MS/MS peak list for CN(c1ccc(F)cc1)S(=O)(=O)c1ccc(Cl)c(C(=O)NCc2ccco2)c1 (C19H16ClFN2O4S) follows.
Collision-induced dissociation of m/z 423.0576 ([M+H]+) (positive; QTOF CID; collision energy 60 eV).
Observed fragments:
81.0338 100 C5H5O+
137.9875 39
109.9925 11
236.0282 7
202.9573 6
124.0565 5 C7H7FN+
110.9999 4 C6H4Cl+
154.9907 2
200.0507 2
